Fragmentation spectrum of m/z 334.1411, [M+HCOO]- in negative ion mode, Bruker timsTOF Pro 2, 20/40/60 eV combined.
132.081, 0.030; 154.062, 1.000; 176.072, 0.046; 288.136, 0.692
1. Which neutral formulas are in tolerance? C15H19N3O3 (+0.9 ppm), C13H21F2N3S (+1.6 ppm), C13H24NO4P (-4.8 ppm), C14H24ClNO3 (-5.4 ppm), C9H21F2N3O5 (-7.0 ppm); 19 CHNOPSFCl formulas within 10 ppm
2. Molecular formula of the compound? C15H19N3O3
3. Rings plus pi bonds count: 8
4. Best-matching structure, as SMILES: Cc1cc(CNC(=O)NC(CO)Cc2ccccc2)on1
